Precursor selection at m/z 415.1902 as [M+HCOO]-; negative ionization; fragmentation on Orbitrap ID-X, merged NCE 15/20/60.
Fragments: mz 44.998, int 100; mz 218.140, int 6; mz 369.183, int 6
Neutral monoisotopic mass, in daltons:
370.1917
Precursor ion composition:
C20H24FN6O3-
What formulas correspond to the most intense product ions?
369.183 C19H22FN6O-, 218.140 C11H16N5-
What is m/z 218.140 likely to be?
C11H16N5-
What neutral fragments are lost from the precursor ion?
CH2O2 (formic acid from the adduct) to 369.183
Molecular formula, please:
C19H23FN6O
How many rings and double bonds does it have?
11
Predicted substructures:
urea; benzene ring; piperazine; aryl fluoride
Can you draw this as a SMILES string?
C1(N2CCN(C(=O)NCc3cccc(F)c3)CC2)=CC2=NCC(C)N2C=N1
What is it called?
N-[(3-FLUOROPHENYL)METHYL]-4-{3-METHYL-2H,3H-IMIDAZO[1,2-C]PYRIMIDIN-7-YL}PIPERAZINE-1-CARBOXAMIDE
